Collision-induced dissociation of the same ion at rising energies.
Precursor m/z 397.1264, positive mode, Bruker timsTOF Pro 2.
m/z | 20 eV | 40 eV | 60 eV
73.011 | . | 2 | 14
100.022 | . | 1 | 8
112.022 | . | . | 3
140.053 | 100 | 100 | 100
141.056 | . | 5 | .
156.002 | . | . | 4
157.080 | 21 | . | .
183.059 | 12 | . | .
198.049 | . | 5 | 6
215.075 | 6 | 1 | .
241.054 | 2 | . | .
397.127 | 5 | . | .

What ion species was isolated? [M+H]+. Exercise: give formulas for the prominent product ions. 183.059 C8H11N2OS+, 157.080 C7H13N2S+, 140.053 C7H10NS+. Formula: C18H22ClFN4OS. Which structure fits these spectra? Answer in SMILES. Cc1cnc(C(C)(C)NC(=O)NC2CCN(c3ccc(Cl)c(F)c3)C2)s1. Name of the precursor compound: 1-[1-(4-chloro-3-fluorophenyl)pyrrolidin-3-yl]-3-[2-(5-methyl-1,3-thiazol-2-yl)propan-2-yl]urea.
